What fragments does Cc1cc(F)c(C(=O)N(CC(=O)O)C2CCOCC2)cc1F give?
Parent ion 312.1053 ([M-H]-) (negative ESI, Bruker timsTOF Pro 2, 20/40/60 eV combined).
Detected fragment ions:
{"data": [[127.036, 100], [248.109, 80], [107.030, 78], [163.044, 65], [312.105, 46], [164.051, 31], [268.115, 9], [87.024, 7], [162.036, 5], [218.099, 5], [183.050, 4], [292.098, 4], [184.058, 4], [266.101, 3], [165.035, 2], [190.067, 2], [264.104, 2], [175.044, 2]]}
Collision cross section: 173.8
